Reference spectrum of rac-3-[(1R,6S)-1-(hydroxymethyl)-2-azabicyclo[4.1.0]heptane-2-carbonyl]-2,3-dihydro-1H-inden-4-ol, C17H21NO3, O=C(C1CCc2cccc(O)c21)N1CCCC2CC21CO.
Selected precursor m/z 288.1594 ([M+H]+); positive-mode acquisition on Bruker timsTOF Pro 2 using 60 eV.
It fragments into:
(105.070; 1.00) (C8H9+)
(133.065; 0.72) (C9H9O+)
(110.097; 0.30) (C7H12N+)
(103.055; 0.26) (C8H7+)
(79.054; 0.24) (C6H7+)
(77.039; 0.20) (C6H5+)
(115.054; 0.10) (C9H7+)
(107.050; 0.07) (C7H7O+)
(131.049; 0.07) (C9H7O+)
(82.065; 0.06) (C5H8N+)
(98.096; 0.04) (C6H12N+)
(132.057; 0.04) (C9H8O+)
(91.055; 0.03) (C7H7+)
(95.073; 0.03) (C6H9N+)
(94.066; 0.03) (C6H8N+)
(128.108; 0.03) (C7H14NO+)
(118.042; 0.02) (C8H6O+)
(80.049; 0.02) (C5H6N+)
CCS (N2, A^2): 163.4
